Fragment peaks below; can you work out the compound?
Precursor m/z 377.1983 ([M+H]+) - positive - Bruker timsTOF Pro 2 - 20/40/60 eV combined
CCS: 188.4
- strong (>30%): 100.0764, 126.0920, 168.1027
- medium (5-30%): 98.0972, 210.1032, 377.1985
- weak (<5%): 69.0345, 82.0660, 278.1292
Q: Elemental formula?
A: C22H24N4O2
Q: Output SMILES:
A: c1ccc(NC(=O)CC(C)N2CCCCC2=O)c(-c2nc3ccccc3[nH]2)c1
